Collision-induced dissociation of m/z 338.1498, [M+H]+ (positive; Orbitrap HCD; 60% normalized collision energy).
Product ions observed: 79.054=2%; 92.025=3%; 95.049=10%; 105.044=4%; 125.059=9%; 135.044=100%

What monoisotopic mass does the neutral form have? 337.1426. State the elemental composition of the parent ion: C19H20N3O3+. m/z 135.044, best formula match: C8H7O2+. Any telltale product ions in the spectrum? 135.044 = methylenedioxybenzyl or methoxybenzoyl. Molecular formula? C19H19N3O3. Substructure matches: amide, methoxy, benzene ring. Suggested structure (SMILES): c1cc(OC)ccc1C(=O)Nc1nnc(Cc2ccc(C)cc2C)o1.
